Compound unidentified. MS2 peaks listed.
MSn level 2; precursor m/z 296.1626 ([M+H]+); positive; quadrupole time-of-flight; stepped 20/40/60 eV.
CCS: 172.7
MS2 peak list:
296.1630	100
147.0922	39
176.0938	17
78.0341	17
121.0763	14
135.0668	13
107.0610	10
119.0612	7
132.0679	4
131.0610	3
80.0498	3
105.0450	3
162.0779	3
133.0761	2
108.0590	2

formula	C15H17N7
rdbe	11
groups	aniline nitrogen, pyridine, piperazine
smiles	Cc1nnc2ccc(N3CCN(c4ccccn4)CC3)nn12
name	1-{3-methyl-[1,2,4]triazolo[4,3-b]pyridazin-6-yl}-4-(pyridin-2-yl)piperazine
